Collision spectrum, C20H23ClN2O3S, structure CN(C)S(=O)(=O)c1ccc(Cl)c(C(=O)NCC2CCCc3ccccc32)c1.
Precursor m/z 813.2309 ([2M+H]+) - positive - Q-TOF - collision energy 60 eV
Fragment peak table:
145.1016 -> 100 C11H13+
245.9987 -> 30 C9H9ClNO3S+
117.0715 -> 5 C9H9+
